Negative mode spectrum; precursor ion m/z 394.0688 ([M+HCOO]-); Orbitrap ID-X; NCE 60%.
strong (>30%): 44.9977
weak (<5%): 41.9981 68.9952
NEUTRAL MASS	349.0708
CANDIDATE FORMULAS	C13H14F3N3O3S (-0.6 ppm), C12H17Cl2N5O3 (-0.7 ppm), C15H15ClF3NO3 (+3.8 ppm), C12H13F2N3O7 (-4.5 ppm); 48 CHNOPSFCl formulas within 5 ppm
FORMULA	C13H14F3N3O3S
PRECURSOR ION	C14H15F3N3O5S-
SMILES	NC(=O)NC1CCN(C(=O)c2ccccc2[S+]([O-])C(F)(F)F)C1
